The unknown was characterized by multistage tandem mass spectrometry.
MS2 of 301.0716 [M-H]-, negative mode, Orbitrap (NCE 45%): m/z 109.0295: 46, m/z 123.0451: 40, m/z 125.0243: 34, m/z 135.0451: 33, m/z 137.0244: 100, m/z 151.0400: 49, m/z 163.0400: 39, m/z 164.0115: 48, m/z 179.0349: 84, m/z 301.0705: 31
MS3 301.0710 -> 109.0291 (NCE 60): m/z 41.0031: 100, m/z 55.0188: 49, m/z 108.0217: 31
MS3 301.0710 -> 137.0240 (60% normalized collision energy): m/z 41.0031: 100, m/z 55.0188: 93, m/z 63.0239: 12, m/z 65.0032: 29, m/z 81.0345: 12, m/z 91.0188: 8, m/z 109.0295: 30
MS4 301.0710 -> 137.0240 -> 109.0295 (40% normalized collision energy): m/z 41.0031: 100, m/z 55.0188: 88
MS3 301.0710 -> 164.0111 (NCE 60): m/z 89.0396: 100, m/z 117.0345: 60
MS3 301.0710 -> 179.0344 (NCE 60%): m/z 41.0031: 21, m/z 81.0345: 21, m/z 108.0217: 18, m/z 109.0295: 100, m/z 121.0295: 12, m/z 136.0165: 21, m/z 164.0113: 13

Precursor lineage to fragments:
C16H13O6- -(C10H8O4)-> C6H5O2-
C16H13O6- -(C9H8O3)-> C7H5O3- -(CO)-> C6H5O2-
C16H13O6- -(C8H9O2)-> C8H4O4-
C16H13O6- -(C7H6O2)-> C9H7O4-
{"formula": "C16H14O6", "class": "Benzopyrans / 1-benzopyrans", "smiles": "Oc1cc2c(cc1O)C1c3ccc(O)c(O)c3OCC1(O)C2", "name": "Hematoxylin", "main_genus": "Haematoxylum"}
